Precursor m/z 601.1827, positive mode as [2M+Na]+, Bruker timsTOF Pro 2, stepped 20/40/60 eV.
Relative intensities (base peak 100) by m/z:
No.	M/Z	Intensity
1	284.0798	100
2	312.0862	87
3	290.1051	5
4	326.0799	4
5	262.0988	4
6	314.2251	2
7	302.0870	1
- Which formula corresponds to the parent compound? C16H11N5O
- Assign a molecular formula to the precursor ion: C32H22N10NaO2+
- Note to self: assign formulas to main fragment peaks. 312.0862 C16H11N5NaO+
- Which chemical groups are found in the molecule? benzene ring
- Proposed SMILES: Cc1cccc2c1nnn1nc(-c3ccccc3)c(=O)nc21
